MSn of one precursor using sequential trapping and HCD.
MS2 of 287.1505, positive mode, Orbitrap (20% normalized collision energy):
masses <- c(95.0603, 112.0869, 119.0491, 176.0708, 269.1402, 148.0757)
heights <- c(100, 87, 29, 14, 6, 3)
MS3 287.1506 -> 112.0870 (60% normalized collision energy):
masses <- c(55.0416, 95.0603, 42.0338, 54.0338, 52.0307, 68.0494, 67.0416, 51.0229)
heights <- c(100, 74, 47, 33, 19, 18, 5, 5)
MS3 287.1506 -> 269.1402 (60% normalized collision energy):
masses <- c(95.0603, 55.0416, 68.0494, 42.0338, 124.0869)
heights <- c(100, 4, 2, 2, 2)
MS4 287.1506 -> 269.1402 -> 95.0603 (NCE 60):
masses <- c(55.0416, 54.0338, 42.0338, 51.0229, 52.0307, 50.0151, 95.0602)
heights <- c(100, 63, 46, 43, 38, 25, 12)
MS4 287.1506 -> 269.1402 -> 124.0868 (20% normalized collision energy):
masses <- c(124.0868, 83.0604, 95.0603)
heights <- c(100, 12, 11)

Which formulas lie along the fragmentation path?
C15H19N4O2+ -(C10H9NO2)-> C5H10N3+
C15H19N4O2+ -(H2O)-> C15H17N4O+ -(C10H10N2O)-> C5H7N2+
C15H19N4O2+ -(H2O)-> C15H17N4O+ -(C9H7NO)-> C6H10N3+
Ion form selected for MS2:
[M+H]+
Anyone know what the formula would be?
C15H18N4O2
Can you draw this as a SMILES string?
Cc1ccc(C(=O)NCC(=O)NCc2ccn(C)n2)cc1
